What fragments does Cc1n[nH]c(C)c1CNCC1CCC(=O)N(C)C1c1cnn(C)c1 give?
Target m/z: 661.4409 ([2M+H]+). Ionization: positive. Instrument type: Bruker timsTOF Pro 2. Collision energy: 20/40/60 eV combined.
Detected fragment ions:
ProductMz = 109.0769, 138.1035, 194.1298, 206.1296, 223.1563, 331.2248, 661.4411
relative abundance = 100, 4, 36, 7, 13, 91, 6
CCS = 261.5
